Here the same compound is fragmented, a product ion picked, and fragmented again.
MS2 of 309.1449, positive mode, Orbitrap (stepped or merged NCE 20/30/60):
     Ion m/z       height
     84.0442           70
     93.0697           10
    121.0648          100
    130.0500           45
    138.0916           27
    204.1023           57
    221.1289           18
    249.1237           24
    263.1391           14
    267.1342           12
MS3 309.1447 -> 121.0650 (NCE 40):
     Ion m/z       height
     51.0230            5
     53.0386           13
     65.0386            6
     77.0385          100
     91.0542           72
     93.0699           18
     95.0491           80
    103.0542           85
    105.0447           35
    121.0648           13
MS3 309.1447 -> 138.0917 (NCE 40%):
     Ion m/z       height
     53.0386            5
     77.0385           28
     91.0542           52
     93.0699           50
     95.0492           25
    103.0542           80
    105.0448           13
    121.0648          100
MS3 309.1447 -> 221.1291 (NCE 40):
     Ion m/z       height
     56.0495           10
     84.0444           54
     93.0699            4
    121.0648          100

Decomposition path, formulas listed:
C15H21N2O5+ -(C7H12N2O4)-> C8H9O+
C15H21N2O5+ -(C7H9NO4)-> C8H12NO+
C15H21N2O5+ -(C3H4O3)-> C12H17N2O2+
Q: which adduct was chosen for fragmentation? [M+H]+. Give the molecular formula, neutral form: C15H20N2O5. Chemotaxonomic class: Benzenoids > Phenols > 1-hydroxy-2-unsubstituted benzenoids. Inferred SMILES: C(CCC(=O)O)(NC(C)=O)C(=O)NCCc1ccc(O)cc1.
